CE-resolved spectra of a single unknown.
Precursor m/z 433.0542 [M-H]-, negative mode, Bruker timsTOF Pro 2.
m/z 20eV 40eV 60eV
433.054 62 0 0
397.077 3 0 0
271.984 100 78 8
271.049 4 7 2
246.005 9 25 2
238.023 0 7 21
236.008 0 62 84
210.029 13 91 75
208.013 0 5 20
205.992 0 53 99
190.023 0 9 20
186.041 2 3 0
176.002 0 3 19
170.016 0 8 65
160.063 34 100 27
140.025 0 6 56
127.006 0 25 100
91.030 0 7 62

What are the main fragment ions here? 271.984 C10H2ClF3N3O-, 246.005 C9H4ClF3N3-, 238.023 C10H3F3N3O-, 236.008 C10HF3N3O-, 210.029 C9H3F3N3-, 208.013 C9HF3N3-, 205.992 C9H2ClFN3-, 190.023 C9H2F2N3-
Which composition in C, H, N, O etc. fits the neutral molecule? C17H10ClF3N8O
Proposed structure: c1(Cl)cccnc1-n1ncc(C(=O)Nc2ccc(-n3nccn3)nc2)c1C(F)(F)F
